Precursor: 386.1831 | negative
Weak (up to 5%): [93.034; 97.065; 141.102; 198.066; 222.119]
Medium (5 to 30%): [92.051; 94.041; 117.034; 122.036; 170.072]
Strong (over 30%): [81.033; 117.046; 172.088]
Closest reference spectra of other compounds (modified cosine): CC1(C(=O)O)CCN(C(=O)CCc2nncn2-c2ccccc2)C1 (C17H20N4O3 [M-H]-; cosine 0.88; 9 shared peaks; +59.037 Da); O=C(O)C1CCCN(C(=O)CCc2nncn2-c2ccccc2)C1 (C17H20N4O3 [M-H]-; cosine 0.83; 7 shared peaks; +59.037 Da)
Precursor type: [M+HCOO]-
Neutral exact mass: 341.1852
What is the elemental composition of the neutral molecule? C18H23N5O2
How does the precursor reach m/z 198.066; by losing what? C8H16N2O3
Which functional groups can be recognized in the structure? amide, lactam, benzene ring
Assigned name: N-(2,2-dimethyl-6-oxopiperidin-3-yl)-3-(4-phenyl-4H-1,2,4-triazol-3-yl)propanamide
Any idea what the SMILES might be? CC1(C)NC(=O)CCC1NC(=O)CCc1nncn1-c1ccccc1
Instrument: Bruker timsTOF Pro 2
Energy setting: 60 eV
Collision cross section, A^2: 193.7
